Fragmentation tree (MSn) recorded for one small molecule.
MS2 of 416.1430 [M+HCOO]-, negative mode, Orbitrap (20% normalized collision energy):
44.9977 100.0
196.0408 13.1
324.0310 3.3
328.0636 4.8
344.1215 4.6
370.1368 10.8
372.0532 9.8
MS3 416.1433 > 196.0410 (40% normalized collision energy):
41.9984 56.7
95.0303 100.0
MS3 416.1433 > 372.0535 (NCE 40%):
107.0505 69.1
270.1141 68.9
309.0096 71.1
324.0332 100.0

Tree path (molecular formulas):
C21H20F2N3O4- -(FH11N)-> C21H9FN2O4-
{"formula": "C20H19F2N3O2", "smiles": "O=C(NC1CCN(c2ccccc2F)C1=O)N1CCc2cc(F)ccc2C1"}
